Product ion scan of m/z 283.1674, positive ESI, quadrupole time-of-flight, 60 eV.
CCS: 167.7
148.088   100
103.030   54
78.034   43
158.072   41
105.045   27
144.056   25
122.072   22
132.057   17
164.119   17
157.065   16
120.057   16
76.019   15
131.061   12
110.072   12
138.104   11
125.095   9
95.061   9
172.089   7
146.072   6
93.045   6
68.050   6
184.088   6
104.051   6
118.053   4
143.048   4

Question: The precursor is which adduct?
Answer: [M+H]+
Question: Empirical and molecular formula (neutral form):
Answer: C15H18N6
Question: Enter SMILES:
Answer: n12c(nnc1C(C)C)CCC(Nc1ncccc1C#N)C2
